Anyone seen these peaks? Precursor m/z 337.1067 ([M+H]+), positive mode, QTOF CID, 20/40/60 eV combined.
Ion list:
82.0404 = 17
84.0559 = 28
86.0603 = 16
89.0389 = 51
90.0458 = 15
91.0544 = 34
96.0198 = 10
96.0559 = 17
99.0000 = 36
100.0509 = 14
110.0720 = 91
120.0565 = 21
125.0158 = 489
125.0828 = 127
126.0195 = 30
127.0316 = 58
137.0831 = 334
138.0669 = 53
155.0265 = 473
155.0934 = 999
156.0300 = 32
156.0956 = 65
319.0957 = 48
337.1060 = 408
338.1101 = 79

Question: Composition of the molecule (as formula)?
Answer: C15H17ClN4O3
Question: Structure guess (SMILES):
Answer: COc1cccc(Cl)c1CC(=O)NC1CCOC1c1ncn[nH]1
